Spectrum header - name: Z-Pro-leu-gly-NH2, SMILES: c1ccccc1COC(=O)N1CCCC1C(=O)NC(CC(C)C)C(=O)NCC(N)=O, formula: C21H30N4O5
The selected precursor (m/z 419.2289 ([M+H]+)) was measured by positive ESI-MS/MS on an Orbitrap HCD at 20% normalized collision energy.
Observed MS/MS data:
# MAJOR
160.1120	91.0541	317.1862	345.1809	232.0968
# MODERATE
227.1394	176.1434	183.1490
